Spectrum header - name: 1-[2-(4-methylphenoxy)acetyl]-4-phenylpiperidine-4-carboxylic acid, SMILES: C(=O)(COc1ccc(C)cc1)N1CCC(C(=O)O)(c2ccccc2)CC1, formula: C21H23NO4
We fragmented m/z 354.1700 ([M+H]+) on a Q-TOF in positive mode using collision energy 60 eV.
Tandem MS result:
mz,intensity,formula
77.0390,23,C6H5+
91.0546,100,C7H7+
103.0546,52,C8H7+
115.0545,30,C9H7+
121.0653,24,C8H9O+
144.0574,26,C10H8O+
158.0969,47,C11H12N+
187.0995,26,C12H13NO+
CCS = 191.2
